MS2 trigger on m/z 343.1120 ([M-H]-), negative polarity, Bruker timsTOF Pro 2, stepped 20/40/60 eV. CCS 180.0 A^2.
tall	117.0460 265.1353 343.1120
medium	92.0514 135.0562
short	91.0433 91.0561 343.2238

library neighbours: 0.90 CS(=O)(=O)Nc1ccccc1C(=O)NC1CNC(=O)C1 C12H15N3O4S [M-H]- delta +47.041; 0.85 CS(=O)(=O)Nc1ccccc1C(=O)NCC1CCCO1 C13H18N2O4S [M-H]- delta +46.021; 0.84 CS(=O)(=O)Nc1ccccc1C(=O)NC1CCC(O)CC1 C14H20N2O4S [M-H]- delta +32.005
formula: C18H20N2O3S
smiles: N(c1ccccc1C(=O)NC1CCCc2ccccc21)S(C)(=O)=O
name: 2-methanesulfonamido-N-(1,2,3,4-tetrahydronaphthalen-1-yl)benzamide
